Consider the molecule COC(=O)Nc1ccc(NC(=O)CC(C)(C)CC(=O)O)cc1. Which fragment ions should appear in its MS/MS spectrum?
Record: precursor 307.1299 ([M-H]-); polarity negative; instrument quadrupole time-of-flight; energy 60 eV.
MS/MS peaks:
mz	I(rel)	annotation
97.066	0.03	C6H9O-
104.038	0.07	C6H4N2-
105.046	0.41	C6H5N2-
106.054	0.39	C6H6N2-
133.041	1.00	C7H5N2O-
159.020	0.03	C8H3N2O2-
173.036	0.35	C9H5N2O2-
231.113	0.06	C13H15N2O2-
Collision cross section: 179.5
